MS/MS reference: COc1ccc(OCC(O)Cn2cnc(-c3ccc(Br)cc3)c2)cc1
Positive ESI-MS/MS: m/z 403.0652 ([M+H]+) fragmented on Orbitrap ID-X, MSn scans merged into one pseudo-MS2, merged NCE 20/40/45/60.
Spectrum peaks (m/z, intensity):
MZ: 103.0416; height: 12.0
MZ: 117.0572; height: 7.9
MZ: 129.0572; height: 15.6
MZ: 130.0650; height: 7.9
MZ: 144.0680; height: 21.6
MZ: 155.0603; height: 6.6
MZ: 156.0681; height: 18.9
MZ: 157.0759; height: 11.0
MZ: 180.9647; height: 8.1
MZ: 181.9599; height: 8.5
MZ: 221.9787; height: 7.9
MZ: 222.9863; height: 36.5
MZ: 234.9863; height: 82.8
MZ: 235.9941; height: 100.0
MZ: 263.0174; height: 36.7
MZ: 403.0654; height: 34.3
